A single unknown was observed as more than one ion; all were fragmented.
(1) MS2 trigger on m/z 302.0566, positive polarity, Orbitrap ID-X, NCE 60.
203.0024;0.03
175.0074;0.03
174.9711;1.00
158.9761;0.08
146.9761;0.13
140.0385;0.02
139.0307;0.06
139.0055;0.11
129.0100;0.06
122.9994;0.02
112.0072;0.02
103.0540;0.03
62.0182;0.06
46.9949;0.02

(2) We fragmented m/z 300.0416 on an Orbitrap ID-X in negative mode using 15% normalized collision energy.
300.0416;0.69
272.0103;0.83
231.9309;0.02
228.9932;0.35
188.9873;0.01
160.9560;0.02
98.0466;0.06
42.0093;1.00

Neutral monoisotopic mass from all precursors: 301.0493 from 302.0566 as [M+H]+; 301.0489 from 300.0416 as [M-H]-.
- What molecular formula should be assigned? C11H13Cl2N5O
- Assign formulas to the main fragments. from the [M-H]- precursor, 272.0103 C9H8Cl2N5O-; 98.0466 C2H4N5-
- Give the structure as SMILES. CCOc1c(Cl)cc(Cl)cc1CNc1nnnn1C
